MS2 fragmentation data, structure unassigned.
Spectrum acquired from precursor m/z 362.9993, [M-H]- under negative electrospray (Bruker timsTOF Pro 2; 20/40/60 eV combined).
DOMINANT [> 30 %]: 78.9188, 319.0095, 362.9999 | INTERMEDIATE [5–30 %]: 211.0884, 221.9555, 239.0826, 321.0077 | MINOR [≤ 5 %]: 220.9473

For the [M-H]- case the neutral comes to 362.9993 + 1.0073 = 364.0066 Da.
Elemental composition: C15H13BrN2O4, +1.9 ppm, RDBE 10.
Key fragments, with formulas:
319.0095 C14H12BrN2O2-, loss of carbon dioxide (CO2)
239.0826 C14H11N2O2-, loss of CHBrO2
221.9555 C9H5BrNO-, loss of C6H7NO3
211.0884 C13H11N2O-, loss of C2HBrO3
78.9188 Br-, loss of C15H12N2O4; bromide
Which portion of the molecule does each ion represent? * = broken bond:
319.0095 *C1CCCN1C(=O)c1cc(=O)c2cc(Br)ccc2[nH]1
239.0826 *c1ccc2[nH]c(C(=O)N3CCCC3*)cc(=O)c2c1
221.9555 *c1cc(=O)c2cc(Br)ccc2[nH]1
Final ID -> c12cc(Br)ccc1[nH]c(C(=O)N1CCCC1C(=O)O)cc2=O | C15H13BrN2O4
